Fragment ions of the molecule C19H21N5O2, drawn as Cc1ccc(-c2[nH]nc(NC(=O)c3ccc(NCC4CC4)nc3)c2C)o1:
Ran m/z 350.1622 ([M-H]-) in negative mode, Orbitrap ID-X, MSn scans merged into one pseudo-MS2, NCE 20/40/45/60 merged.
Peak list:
41.9984;12% CNO-
91.0299;4% C5H3N2-
102.0350;8% C7H4N-
132.0567;5% C7H6N3-
147.0926;5% C9H11N2-
158.0360;23% C8H4N3O-
160.0515;32% C8H6N3O-
174.0672;4% C9H8N3O-
202.0620;100% C10H8N3O2-
350.1616;49% C19H20N5O2-
